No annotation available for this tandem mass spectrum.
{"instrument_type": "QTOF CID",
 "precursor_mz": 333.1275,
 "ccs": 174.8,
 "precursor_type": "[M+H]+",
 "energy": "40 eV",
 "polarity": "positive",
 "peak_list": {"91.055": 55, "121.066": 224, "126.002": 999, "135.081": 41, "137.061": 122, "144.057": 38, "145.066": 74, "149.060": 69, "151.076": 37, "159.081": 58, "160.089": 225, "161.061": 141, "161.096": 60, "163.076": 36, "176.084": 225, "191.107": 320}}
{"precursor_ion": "C17H21N2O3S+", "formula": "C17H20N2O3S", "groups": "amide, methoxy, benzene ring, pyrrolidine, thiazole", "smiles": "c1(C(=O)N2CCCC2c2cc(OC)ccc2OC)csc(C)n1", "name": "4-[2-(2,5-dimethoxyphenyl)pyrrolidine-1-carbonyl]-2-methyl-1,3-thiazole"}
